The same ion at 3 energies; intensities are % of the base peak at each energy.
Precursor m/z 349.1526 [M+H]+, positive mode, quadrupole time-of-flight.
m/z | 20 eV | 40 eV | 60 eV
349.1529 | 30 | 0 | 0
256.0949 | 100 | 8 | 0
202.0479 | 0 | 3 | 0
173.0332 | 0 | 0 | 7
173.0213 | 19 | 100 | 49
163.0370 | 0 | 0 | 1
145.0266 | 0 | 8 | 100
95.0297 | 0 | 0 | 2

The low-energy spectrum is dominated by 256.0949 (C13H13F3NO+), the high-energy spectrum by 145.0266 (C7H4F3+).
Q: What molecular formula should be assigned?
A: C19H19F3N2O
Q: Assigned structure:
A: O=C(c1ccc(C(F)(F)F)cc1)N1CCCC(Nc2ccccc2)C1
Q: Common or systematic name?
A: N-phenyl-1-[4-(trifluoromethyl)benzoyl]piperidin-3-amine
